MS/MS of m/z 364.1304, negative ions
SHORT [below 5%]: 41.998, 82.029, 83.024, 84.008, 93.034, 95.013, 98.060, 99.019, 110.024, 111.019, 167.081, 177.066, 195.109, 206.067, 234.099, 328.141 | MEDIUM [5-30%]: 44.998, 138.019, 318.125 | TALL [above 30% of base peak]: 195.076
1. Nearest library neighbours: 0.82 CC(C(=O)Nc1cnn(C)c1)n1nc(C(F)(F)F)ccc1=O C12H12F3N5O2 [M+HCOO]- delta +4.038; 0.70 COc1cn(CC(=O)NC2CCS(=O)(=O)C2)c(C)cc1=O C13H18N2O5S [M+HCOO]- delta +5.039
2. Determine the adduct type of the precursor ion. [M+HCOO]-
3. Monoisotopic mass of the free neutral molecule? 319.1332
4. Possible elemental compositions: C11H19ClFN7O (-0.5 ppm), C16H21ClF3N (+2.3 ppm), C11H21N5O4S (+2.4 ppm), C16H18FN3O3 (-3.2 ppm); 21 CHNOPSFCl formulas within 5 ppm
5. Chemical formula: C16H18FN3O3
6. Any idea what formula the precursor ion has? C17H19FN3O5-
7. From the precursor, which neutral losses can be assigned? CH2O2 (formic acid from the adduct) to 318.125
8. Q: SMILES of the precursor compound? O=C(NCC(=O)N1CCC1)C1CC(=O)N(c2ccc(F)cc2)C1
9. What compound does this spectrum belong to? N-[2-(azetidin-1-yl)-2-oxoethyl]-1-(4-fluorophenyl)-5-oxopyrrolidine-3-carboxamide
10. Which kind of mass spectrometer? Orbitrap ID-X
11. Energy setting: merged NCE 15/20/60
